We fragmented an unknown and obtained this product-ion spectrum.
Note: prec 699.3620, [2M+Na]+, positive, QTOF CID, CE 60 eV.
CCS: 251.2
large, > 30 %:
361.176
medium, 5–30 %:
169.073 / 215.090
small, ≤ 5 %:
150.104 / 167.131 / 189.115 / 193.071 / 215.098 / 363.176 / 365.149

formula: C18H22N6O
smiles: CCc1nc2n(n1)CCCC2NC(=O)NC(C)c1cccc(C#N)c1
